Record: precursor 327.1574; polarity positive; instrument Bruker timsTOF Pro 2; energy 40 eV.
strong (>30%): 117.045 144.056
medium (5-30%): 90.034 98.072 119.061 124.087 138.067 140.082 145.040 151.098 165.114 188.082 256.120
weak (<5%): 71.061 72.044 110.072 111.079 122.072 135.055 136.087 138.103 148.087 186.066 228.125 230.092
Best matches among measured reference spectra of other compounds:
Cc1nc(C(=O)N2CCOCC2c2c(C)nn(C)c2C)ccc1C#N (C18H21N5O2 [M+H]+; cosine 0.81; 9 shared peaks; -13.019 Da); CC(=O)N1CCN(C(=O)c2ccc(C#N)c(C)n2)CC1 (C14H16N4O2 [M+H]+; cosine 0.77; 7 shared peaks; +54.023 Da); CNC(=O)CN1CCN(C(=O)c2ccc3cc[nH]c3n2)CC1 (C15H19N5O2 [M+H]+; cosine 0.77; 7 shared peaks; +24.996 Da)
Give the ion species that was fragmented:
[M+H]+
Molecular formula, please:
C16H18N6O2
What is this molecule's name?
6-[2-(3-ethyl-1H-1,2,4-triazol-5-yl)morpholine-4-carbonyl]-2-methylpyridine-3-carbonitrile
Give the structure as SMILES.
CCc1n[nH]c(C2CN(C(=O)c3ccc(C#N)c(C)n3)CCO2)n1
